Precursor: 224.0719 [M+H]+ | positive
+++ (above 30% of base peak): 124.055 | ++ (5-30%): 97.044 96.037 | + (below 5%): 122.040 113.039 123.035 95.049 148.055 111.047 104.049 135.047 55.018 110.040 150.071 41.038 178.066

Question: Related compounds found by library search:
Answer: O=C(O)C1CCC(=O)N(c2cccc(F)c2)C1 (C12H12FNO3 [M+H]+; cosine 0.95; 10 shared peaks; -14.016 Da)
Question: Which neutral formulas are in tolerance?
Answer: C11H10FNO3 (+0.7 ppm), C8H15Cl2N3 (+1.4 ppm), C9H12F3NS (+1.7 ppm), C8H11F2NO4 (-4.4 ppm); 6 CHNOPSFCl formulas within 5 ppm
Question: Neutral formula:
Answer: C11H10FNO3
Question: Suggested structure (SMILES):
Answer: O=C(O)C1CC(=O)N(c2ccc(F)cc2)C1
Question: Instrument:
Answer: Orbitrap ID-X
Question: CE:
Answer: 60% (normalized)
